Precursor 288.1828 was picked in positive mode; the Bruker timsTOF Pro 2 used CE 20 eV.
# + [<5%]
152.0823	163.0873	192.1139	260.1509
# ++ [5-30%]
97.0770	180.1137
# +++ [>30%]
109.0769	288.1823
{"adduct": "[M+H]+", "formula": "C15H21N5O", "smiles": "Cc1n[nH]c(C)c1CNC(=O)c1c(C2CCC2)cnn1C"}
